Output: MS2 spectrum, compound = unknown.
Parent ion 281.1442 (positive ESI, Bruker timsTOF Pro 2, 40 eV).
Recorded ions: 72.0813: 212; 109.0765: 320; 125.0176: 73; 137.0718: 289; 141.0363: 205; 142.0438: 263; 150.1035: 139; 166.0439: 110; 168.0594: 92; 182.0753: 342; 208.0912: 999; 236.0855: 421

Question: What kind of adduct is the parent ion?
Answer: [M+H]+
Question: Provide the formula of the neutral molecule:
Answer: C13H20N4OS
Question: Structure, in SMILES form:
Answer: CCNC(=O)C(C)Sc1nnc(C2CC2)n1C1CC1
Question: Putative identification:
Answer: 2-[(4,5-dicyclopropyl-4H-1,2,4-triazol-3-yl)sulfanyl]-N-ethylpropanamide
